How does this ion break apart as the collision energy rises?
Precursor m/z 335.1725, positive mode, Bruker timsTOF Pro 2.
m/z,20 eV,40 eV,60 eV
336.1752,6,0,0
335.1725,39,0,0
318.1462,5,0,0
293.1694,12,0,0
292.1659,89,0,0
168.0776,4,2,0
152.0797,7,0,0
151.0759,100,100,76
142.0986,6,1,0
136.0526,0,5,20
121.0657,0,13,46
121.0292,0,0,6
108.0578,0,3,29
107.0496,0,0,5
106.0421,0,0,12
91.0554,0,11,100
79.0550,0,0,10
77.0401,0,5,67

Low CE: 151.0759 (C9H11O2+) most intense. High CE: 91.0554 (C7H7+) most intense.
Which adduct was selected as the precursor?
[M+H]+
Top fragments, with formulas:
151.0759 C9H11O2+, 121.0657 C8H9O+, 91.0554 C7H7+, 77.0401 C6H5+
Which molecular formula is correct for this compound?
C16H22N4O4
Structure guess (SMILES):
COCCn1ccc(NC(=O)NCc2cc(OC)cc(OC)c2)n1
